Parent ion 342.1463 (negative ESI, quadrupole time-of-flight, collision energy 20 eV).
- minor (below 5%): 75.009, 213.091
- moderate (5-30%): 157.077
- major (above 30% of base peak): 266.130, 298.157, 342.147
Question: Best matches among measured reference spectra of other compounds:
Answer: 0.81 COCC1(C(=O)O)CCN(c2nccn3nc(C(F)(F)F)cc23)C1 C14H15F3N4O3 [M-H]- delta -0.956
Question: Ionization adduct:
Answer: [M-H]-
Question: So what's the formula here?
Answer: C18H21N3O4
Question: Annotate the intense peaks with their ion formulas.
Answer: 298.157 C17H20N3O2-, 266.130 C16H16N3O-, 157.077 C10H9N2-
Question: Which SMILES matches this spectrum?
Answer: COCC1(C(=O)O)CCN(C(=O)c2ccc3nc(C)c(C)nc3c2)C1
